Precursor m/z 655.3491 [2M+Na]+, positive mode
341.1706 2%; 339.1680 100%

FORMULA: C18H24N2O3
FRAGMENTS: 339.1680 C18H24N2NaO3+
INSTRUMENT: Bruker timsTOF Pro 2
COLLISION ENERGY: 20/40/60 eV combined
CCS: 254.2
